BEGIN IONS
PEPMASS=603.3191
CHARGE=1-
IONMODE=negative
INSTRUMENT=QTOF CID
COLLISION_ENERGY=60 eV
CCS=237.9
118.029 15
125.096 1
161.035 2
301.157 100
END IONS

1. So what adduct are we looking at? [2M-H]-
2. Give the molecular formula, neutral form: C17H22N2O3
3. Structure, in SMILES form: N#Cc1cc(O)cc(C(=O)NCC(CO)C2CCCCC2)c1
4. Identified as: 3-cyano-N-(2-cyclohexyl-3-hydroxypropyl)-5-hydroxybenzamide
